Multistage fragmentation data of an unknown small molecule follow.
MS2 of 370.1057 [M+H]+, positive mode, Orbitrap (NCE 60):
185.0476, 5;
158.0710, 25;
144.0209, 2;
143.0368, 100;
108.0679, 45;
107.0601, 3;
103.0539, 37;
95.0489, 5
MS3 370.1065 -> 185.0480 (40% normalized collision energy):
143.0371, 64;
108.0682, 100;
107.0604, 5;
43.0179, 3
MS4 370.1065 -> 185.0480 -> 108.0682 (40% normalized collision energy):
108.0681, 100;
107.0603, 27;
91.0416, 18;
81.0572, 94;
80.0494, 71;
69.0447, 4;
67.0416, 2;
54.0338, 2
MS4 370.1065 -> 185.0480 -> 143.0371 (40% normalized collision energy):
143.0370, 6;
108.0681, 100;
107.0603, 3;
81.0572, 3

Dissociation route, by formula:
C18H17ClN5O2+ -(C10H7N3O)-> C8H10ClN2O+ -(C2H2O)-> C6H8ClN2+
What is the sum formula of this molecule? C18H16ClN5O2. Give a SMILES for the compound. CC(=O)Nc1cc(NC(=O)Cc2cnn(-c3ccccc3)n2)ccc1Cl.
